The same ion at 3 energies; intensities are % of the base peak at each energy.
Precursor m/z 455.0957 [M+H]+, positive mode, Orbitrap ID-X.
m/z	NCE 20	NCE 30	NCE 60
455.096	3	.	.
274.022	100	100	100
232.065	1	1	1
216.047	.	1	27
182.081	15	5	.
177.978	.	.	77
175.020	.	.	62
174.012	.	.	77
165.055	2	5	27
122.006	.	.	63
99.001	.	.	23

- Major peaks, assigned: 274.022 C11H8N5S2+; 182.081 C9H12NO3+; 165.055 C9H9O3+
- Based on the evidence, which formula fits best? C20H18N6O3S2
- Resolved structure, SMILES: COc1cccc(OC)c1C(=O)NC(=S)Nc1cccc(-c2nn3c(C)nnc3s2)c1
- Identify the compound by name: 2,6-dimethoxy-N-{[3-(3-methyl[1,2,4]triazolo[3,4-b][1,3,4]thiadiazol-6-yl)phenyl]carbamothioyl}benzamide
